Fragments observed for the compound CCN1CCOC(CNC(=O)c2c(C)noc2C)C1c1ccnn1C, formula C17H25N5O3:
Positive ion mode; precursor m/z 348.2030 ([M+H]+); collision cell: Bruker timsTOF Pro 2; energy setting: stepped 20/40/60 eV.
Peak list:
masses = [72.0810, 82.0290, 83.0606, 95.0607, 96.0684, 98.0601, 100.0762, 109.0763, 121.0770, 124.0400, 125.0715, 126.0919, 135.0923, 196.1451, 208.1452, 252.1346, 261.1359, 277.1304, 303.1452, 348.2034]
heights = [395, 300, 115, 81, 68, 156, 143, 83, 73, 603, 987, 999, 63, 502, 482, 405, 47, 386, 314, 971]
CCS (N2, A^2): 180.3
